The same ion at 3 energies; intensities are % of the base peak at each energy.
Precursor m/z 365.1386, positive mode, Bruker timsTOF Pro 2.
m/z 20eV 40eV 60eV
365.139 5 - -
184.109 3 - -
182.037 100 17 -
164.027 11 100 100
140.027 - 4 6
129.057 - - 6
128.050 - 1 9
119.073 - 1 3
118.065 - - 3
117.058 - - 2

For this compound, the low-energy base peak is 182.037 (C9H9ClNO+) and the high-energy base peak is 164.027 (C9H7ClN+).
{"adduct": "[M+H]+", "fragments": "182.037 C9H9ClNO+; 164.027 C9H7ClN+", "formula": "C17H21ClN4O3", "name": "4-chloro-N-ethyl-2-[(2R,4S)-4-methoxy-2-(3-methyl-1,2,4-oxadiazol-5-yl)pyrrolidine-1-carbonyl]aniline", "smiles": "CCNc1ccc(Cl)cc1C(=O)N1CC(OC)CC1c1nc(C)no1"}
